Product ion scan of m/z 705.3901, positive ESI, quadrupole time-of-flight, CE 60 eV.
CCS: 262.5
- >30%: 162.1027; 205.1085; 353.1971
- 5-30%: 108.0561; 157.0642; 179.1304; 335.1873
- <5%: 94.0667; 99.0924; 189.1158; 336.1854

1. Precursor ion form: [2M+H]+
2. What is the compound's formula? C20H24N4O2
3. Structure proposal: C1Cc2ccccc2CC1(O)C(=O)NC1CCN(c2cccnn2)CC1
